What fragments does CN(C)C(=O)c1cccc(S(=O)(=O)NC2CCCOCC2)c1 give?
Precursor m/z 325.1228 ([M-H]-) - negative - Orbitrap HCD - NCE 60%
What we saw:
strong (>30%): 63.962 [O2S-] 64.970 [HO2S-] 163.087
medium (5-30%): 121.029 148.076 [C9H10NO-] 183.011 [C8H7O3S-] 212.038 [C9H10NO3S-] 227.049 [C9H11N2O3S-]
